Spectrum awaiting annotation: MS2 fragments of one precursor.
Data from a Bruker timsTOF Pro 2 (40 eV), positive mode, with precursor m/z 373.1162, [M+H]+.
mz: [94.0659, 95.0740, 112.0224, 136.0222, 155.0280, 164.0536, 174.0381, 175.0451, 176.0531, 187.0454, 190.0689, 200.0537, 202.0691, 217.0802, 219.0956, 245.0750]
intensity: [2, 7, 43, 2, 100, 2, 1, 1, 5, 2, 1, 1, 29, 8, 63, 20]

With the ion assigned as [M+H]+, the free molecule has mass 373.1162 - 1.0073 = 372.1089.
Elemental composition C18H20N4OS2 (+2.9 ppm, RDBE 11), picked from 131 formulas within 10 ppm.
Assign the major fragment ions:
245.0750 C13H13N2OS+, loss of C5H8N2S
219.0956 C12H15N2S+, loss of C6H6N2OS
217.0802 C12H13N2S+, loss of C6H8N2OS
202.0691 C12H12NS+, loss of C6H9N3OS
176.0531 C10H10NS+, loss of C8H11N3OS
155.0280 C6H7N2OS+, loss of C12H14N2S
112.0224 C5H6NS+, loss of C13H15N3OS
95.0740 C6H9N+, loss of C12H12N3OS2
Which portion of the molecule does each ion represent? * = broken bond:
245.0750 *C(=O)N1CCC(c2nc3ccccc3s2)CC1
219.0956 *N1CCC(c2nc3ccccc3s2)CC1
217.0802 *N1CCC(c2nc3ccccc3s2)CC1
202.0691 *CCC(CC*)c1nc2ccccc2s1
Matched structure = 4-(1,3-benzothiazol-2-yl)-N-[2-(1,3-thiazol-2-yl)ethyl]piperidine-1-carboxamide, C18H20N4OS2, O=C(NCCc1nccs1)N1CCC(c2nc3ccccc3s2)CC1
